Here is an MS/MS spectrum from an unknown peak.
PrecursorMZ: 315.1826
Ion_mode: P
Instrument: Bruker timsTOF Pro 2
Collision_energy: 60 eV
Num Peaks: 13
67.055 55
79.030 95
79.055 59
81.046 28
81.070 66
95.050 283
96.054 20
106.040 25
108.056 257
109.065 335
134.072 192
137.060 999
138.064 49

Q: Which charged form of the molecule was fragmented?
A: [M+H]+
Q: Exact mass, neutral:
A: 314.1743
Q: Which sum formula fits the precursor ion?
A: C17H23N4O2+
Q: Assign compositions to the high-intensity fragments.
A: 137.060 C8H9O2+, 134.072 C7H8N3+, 109.065 C7H9O+, 108.056 C5H6N3+, 95.050 C6H7O+, 81.070 C6H9+, 79.055 C6H7+, 79.030 C4H3N2+
Q: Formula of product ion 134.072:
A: C7H8N3+
Q: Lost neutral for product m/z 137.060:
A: C9H14N4
Q: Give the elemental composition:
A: C17H22N4O2
Q: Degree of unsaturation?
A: 9
Q: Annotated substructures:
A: amide, piperidine, furan, pyrimidine
Q: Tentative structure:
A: Cc1oc(C)c(C(=O)NC2CCN(c3ncccn3)CC2)c1C
Q: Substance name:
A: 2,4,5-trimethyl-N-[1-(pyrimidin-2-yl)piperidin-4-yl]furan-3-carboxamide
